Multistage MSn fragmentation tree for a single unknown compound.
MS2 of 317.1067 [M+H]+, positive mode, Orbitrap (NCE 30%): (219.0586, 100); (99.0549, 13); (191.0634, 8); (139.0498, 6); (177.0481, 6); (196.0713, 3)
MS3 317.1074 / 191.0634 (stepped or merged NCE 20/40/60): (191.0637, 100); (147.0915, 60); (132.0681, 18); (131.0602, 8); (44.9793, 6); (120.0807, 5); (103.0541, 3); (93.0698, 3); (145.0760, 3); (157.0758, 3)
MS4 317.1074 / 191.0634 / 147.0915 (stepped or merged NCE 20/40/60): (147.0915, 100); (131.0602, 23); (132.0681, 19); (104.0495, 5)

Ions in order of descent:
C15H17N4O2S+, minus C5H6N2O2 gives C10H11N2S+, minus CS gives C9H11N2+
- Molecular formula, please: C15H16N4O2S
- SMILES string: c1(NC(=O)CSc2nc3cc(C)c(C)cc3[nH]2)cc(C)on1
- Compound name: 2-[(5,6-dimethyl-1H-benzimidazol-2-yl)sulfanyl]-N-(5-methyl-1,2-oxazol-3-yl)acetamide
